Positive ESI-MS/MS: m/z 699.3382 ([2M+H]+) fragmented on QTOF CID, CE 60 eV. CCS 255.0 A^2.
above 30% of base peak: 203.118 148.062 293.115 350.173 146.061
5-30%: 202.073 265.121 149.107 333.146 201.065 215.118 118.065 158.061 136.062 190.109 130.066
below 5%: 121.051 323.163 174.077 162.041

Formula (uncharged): C18H19N7O. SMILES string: O=C1CC(CNc2nccn3cnnc23)C(c2cccnc2)N1C1CC1.
